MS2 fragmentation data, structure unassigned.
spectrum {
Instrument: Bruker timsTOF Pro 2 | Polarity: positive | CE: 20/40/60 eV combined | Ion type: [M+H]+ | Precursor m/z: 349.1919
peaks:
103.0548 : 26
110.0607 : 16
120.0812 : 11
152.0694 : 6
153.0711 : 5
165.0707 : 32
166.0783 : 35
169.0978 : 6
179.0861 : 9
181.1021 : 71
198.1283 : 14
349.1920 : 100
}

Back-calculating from [M+H]+, 349.1919 - 1.0073 yields a neutral mass of 348.1846 Da.
With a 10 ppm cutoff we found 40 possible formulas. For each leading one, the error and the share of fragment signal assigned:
C15H24N8S +0.5 ppm, 93%
C22H24N2O2 +2.4 ppm, 98%
C12H25FN8OS -2.8 ppm, 98%
C12H22F2N8O2 +3.6 ppm, 98%
C15H21FN8O +6.9 ppm, 97%
Candidate C22H24N2O2 preferred (+2.4 ppm, RDBE 12); candidates such as C12H22F2N8O2 achieve the same coverage only with more heteroatom kinds.
So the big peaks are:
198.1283 C14H16N+, loss of C8H9NO2
181.1021 C14H13+, loss of C8H12N2O2
179.0861 C14H11+, loss of C8H14N2O2
169.0978 C8H13N2O2+, loss of C14H12
166.0783 C13H10+, loss of C9H15N2O2
165.0707 C13H9+, loss of C9H16N2O2
120.0812 C8H10N+, loss of C14H15NO2
110.0607 C6H8NO+, loss of C16H17NO
103.0548 C8H7+, loss of C14H18N2O2
The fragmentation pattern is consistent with Cc1noc(C)c1CCC(=O)NCC(c1ccccc1)c1ccccc1, formula C22H24N2O2.
